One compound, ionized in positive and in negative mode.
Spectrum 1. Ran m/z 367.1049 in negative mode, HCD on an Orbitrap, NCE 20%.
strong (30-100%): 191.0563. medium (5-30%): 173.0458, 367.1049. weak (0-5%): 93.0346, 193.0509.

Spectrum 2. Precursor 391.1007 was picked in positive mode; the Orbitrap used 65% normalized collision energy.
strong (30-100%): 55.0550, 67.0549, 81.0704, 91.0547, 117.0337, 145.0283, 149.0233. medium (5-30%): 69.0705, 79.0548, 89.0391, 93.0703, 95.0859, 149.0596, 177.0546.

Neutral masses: 368.1122 from 367.1049 as [M-H]-, 368.1115 from 391.1007 as [M+Na]+.
FORMULA	C17H20O9
FRAGMENTS	from the [M-H]- precursor, 191.0563 C7H11O6-, 173.0458 C7H9O5-
NP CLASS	Shikimates and Phenylpropanoids / Phenylpropanoids (C6-C3)
SMILES	COc1cc(C=CC(=O)OC2CC(O)(C(=O)O)CC(O)C2O)ccc1O
